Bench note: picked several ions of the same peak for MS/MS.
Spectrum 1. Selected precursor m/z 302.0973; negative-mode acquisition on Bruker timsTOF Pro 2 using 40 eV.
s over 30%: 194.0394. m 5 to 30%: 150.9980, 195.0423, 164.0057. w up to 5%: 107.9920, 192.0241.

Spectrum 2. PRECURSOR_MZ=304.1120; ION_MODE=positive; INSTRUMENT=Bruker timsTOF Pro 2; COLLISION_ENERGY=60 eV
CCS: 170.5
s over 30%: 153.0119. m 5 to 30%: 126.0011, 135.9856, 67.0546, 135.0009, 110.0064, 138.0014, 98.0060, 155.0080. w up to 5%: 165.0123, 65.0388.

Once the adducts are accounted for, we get 303.1046 from 302.0973 as [M-H]-, 303.1047 from 304.1120 as [M+H]+.
{"formula": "C15H17N3O2S", "fragments": "from the [M+H]+ precursor, 153.0119 C6H5N2OS+, 135.9856 C6H2NOS+, 135.0009 C6H3N2S+, 67.0546 C5H7+", "name": "2-(cyclopent-2-en-1-yl)-N-methyl-N-({4-oxo-3H,4H-thieno[3,2-d]pyrimidin-2-yl}methyl)acetamide", "smiles": "CN(Cc1nc2ccsc2c(=O)[nH]1)C(=O)CC1C=CCC1"}
